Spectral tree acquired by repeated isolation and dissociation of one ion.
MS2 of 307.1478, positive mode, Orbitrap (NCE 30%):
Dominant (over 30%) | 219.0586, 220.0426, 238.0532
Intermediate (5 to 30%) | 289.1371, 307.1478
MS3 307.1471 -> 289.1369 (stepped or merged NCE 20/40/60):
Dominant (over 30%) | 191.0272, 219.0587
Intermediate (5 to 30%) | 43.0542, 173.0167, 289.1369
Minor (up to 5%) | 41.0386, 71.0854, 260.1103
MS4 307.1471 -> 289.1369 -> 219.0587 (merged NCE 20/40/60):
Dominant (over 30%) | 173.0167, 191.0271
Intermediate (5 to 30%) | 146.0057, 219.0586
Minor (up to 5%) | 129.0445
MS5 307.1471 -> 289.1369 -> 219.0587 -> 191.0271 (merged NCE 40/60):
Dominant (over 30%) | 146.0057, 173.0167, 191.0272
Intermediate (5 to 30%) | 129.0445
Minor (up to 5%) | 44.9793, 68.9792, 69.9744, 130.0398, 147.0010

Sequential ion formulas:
C16H23N2O2S+ -(H2O)-> C16H21N2OS+ -(C5H10)-> C11H11N2OS+ -(C2H4)-> C9H7N2OS+
1. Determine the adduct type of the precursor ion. [M+H]+
2. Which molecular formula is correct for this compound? C16H22N2O2S
3. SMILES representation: CCn1ccc2sc(C)c(C(=O)NCCC(C)C)c2c1=O
